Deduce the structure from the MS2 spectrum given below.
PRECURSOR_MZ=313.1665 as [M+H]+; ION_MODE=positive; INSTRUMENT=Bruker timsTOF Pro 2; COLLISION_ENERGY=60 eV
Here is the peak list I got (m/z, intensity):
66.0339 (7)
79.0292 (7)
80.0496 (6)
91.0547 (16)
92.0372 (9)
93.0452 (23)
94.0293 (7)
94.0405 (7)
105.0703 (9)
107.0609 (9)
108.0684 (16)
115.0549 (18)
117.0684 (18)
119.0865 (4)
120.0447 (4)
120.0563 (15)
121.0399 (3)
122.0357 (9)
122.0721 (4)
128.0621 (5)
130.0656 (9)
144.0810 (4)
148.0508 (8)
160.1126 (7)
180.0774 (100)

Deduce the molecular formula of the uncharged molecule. C17H20N4O2
Deduced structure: COC(=O)c1ccc(NCCN2CCc3ccccc3C2)nn1
